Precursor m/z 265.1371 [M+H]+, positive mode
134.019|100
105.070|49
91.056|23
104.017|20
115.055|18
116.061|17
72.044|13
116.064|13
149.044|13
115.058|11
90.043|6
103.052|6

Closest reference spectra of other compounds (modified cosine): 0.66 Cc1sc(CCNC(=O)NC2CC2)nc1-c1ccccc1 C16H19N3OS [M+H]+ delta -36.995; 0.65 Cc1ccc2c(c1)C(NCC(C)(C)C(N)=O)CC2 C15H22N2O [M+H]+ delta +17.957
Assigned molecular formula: C14H20N2OS
SMILES: CC(N)C(=O)N1CCSC(C)C1c1ccccc1
MS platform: Bruker timsTOF Pro 2
CE: 60 eV
CCS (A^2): 161.4
